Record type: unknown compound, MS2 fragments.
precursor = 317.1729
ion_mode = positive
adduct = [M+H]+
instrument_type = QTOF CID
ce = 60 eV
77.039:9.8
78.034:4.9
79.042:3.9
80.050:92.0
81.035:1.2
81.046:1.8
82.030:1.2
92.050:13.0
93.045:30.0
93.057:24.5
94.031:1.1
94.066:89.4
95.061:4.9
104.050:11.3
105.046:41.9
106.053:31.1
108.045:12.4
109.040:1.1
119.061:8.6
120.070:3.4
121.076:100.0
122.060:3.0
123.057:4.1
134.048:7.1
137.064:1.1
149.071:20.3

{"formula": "C15H20N6O2", "groups": "amide, piperidine, pyrazole", "smiles": "C1C(c2nc(=O)[nH][nH]2)CCCN1C(=O)c1cn(C)nc1C1CC1"}
